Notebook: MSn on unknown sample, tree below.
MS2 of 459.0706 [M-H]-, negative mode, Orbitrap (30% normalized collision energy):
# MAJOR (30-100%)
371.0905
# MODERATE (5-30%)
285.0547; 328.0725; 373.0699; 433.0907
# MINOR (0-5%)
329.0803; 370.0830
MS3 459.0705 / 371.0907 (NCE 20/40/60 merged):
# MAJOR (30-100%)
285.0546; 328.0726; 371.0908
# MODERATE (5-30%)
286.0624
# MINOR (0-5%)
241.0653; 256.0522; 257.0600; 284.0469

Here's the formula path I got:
C25H15O9-, minus C2O4 gives C23H15O5-
FORMULA	C25H16O9
CLASS	1-benzopyrans
NAME	5-Carboxyfluorescein diacetate
SMILES	CC(=O)Oc1ccc2c(c1)Oc1cc(OC(C)=O)ccc1C21OC(=O)c2cc(C(=O)O)ccc21
